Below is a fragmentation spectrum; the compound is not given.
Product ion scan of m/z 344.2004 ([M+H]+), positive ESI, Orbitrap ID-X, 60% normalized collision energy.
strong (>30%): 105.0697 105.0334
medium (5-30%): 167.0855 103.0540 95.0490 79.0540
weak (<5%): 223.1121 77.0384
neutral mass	343.1936
diagnostic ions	77.0384 = phenyl
formula	C24H25NO
rdbe	13
groups	alcohol; tertiary amine; benzene ring
smiles	c1cccc(C(O)(c2ccccc2)C2CCN2C(C)c2ccccc2)c1
